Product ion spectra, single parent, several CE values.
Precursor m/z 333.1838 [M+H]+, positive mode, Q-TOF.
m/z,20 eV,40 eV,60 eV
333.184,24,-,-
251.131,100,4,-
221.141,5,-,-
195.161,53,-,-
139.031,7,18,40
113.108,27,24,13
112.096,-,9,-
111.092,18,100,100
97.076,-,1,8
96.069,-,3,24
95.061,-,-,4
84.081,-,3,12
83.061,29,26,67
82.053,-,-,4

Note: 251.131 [C12H16FN4O+] is the top peak at low CE, replaced by 111.092 [C6H11N2+] once the energy is high.
Question: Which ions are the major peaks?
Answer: 251.131 C12H16FN4O+, 195.161 C10H19N4+, 139.031 C6H4FN2O+, 113.108 C6H13N2+, 111.092 C6H11N2+, 84.081 C5H10N+, 83.061 C4H7N2+
Question: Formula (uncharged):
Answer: C16H21FN6O
Question: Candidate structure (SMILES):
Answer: CCN1CCN(C(=O)Nc2ccncc2F)CC1c1nccn1C
